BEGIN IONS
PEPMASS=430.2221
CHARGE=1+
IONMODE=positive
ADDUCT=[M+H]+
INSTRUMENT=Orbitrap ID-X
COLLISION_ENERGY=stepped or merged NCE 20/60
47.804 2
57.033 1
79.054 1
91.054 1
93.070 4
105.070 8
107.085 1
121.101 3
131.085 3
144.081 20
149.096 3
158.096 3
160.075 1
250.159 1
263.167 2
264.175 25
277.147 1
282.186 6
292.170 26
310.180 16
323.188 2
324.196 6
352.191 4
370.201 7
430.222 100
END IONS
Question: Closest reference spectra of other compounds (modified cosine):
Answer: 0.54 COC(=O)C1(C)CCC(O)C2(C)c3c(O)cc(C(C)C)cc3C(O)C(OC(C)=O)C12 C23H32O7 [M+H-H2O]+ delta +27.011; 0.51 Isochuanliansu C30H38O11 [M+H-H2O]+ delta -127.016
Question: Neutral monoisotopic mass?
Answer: 429.2151
Question: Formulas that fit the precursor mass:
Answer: C14H29F2N7O6 (+0.2 ppm), C24H31NO6 (-0.7 ppm), C17H34ClF2N5OS (+1.8 ppm), C22H31ClF3N3 (-2.4 ppm), C18H32F4N3O2P (-4.7 ppm); 45 CHNOPSFCl formulas within 5 ppm
Question: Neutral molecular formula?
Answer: C24H31NO6
Question: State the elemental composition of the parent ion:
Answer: C24H32NO6+
Question: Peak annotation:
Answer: 310.180 C20H24NO2+; 292.170 C20H22NO+; 264.175 C19H22N+
Question: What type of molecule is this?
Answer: Lipids and lipid-like molecules > Prenol lipids
Question: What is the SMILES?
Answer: C12C(=C)CC34CC5C6C7(C)CC(OC(C)=O)CC6(C3C1O)C(N5C7)C4(O)C2OC(C)=O
Question: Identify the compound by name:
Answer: Guan-fu base A
